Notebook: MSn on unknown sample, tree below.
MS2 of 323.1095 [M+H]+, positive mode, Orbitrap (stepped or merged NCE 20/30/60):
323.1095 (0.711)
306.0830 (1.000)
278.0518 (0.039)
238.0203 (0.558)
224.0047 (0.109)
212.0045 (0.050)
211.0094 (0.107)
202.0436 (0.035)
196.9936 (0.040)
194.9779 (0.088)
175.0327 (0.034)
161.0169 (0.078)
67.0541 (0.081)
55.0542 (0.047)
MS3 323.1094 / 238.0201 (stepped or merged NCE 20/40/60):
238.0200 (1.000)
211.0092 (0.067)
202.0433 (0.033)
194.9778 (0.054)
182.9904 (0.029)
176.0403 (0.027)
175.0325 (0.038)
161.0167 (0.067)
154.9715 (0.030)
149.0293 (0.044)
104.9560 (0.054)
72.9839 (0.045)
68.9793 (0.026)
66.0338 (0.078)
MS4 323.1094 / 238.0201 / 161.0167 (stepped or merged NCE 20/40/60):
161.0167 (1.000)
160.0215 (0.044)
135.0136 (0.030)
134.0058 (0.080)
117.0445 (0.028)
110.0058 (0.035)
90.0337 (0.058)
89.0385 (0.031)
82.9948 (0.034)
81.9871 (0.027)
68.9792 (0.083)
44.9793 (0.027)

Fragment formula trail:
C15H20ClN4S+, minus C5H11N gives C10H9ClN3S+, minus C2H4ClN gives C8H5N2S+
FORMULA	C15H19ClN4S
SMILES	CC(N)C1CCCN(c2ccc(-c3ccc(Cl)s3)nn2)C1
